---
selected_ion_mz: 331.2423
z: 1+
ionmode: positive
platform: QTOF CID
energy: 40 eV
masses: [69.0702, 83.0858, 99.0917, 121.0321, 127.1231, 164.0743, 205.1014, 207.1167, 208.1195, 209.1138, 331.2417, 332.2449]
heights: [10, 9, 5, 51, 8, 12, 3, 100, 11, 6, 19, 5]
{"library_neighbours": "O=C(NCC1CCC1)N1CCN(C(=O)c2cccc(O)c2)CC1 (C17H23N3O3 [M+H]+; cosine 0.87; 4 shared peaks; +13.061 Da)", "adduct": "[M+H]+", "formula": "C17H34N2O2S", "precursor_ion": "C17H35N2O2S+", "fragments": "164.0743 C6H14NO2S+, 127.1231 C7H15N2+, 121.0321 C4H9O2S+, 83.0858 C6H11+, 69.0702 C5H9+", "groups": "sulfone, tertiary amine, piperazine", "smiles": "CC(C)C1CCC(N2CCN(CCCS(C)(=O)=O)CC2)CC1"}
